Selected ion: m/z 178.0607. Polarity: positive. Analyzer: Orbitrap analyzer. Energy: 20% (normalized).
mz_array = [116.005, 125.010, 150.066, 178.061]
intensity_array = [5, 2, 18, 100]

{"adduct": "[M+H]+", "neutral_mass": "177.0538", "candidate_formulas": "C8H7N3O2 (-2.3 ppm)", "formula": "C8H7N3O2", "precursor_ion": "C8H8N3O2+", "neutral_losses": "CO (carbon monoxide) to 150.066", "smiles": "Cn1c(C(=O)O)nc2ncccc21", "name": "1-Methyl-1H-imidazo[4,5-b]pyridine-2-carboxylic acid"}
